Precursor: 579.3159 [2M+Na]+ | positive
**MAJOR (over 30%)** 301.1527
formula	C15H22N2O3
precursor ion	C30H44N4NaO6+
fragments	301.1527 C15H22N2NaO3+
instrument	Bruker timsTOF Pro 2
collision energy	60 eV
ccs	248.7
